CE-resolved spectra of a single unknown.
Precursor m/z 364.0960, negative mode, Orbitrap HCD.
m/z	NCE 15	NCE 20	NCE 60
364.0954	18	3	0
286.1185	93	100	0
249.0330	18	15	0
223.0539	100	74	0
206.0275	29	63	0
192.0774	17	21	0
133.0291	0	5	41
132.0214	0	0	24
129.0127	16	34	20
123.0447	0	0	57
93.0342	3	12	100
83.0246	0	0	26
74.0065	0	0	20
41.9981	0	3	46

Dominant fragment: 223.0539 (C10H11N2O2S-) at low energy, 93.0342 (C6H5O-) at high energy.
What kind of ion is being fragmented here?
[M-H]-
Predicted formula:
C16H19N3O5S
How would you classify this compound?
Beta lactams
Which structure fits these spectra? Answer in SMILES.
CC1(C)SC2C(NC(=O)C(N)c3ccc(O)cc3)C(=O)N2C1C(=O)O
Which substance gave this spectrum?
amoxicillin
Has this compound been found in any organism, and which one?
Podophyllum peltatum, Arundo donax
